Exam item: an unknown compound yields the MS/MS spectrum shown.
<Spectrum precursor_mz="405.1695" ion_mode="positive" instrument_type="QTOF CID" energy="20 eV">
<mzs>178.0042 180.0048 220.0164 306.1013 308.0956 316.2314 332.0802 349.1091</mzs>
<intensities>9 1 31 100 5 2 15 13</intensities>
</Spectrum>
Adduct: [M+H]+
Neutral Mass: 404.1615
Fragments: 349.1091 C16H18ClN4O3+; 332.0802 C16H15ClN3O3+; 306.1013 C15H17ClN3O2+; 220.0164 C11H7ClNO2+; 178.0042 C9H5ClNO+
Formula: C20H25ClN4O3
Groups: amide; urea; benzene ring; piperazine; aryl chloride
Smiles: c1ccc(Cl)c(-c2noc(C)c2C(=O)N2CCN(C(=O)NC(C)(C)C)CC2)c1
